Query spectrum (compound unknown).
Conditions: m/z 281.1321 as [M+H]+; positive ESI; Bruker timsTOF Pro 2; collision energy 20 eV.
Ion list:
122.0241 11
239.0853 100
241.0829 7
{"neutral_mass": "280.1245", "precursor_ion": "C14H21N2O2S+", "formula": "C14H20N2O2S", "groups": "amide, thioether, pyridine", "smiles": "c1nc(OC(C)C)ccc1C(=O)NC1CCSCC1"}
